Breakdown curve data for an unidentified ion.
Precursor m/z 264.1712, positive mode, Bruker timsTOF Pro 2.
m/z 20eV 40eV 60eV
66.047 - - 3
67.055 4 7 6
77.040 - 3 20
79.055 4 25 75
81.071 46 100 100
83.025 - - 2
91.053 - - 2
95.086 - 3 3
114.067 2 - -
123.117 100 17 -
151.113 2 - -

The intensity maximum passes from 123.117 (C9H15+) at low energy to 81.071 (C6H9+) at high energy.
1. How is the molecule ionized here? [M+H-H2O]+
2. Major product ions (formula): 123.117 C9H15+; 81.071 C6H9+; 79.055 C6H7+
3. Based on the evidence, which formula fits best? C14H23N3O3
4. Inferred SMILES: n1c(C)noc1CNC(=O)C(CC)C1(O)CCCCC1
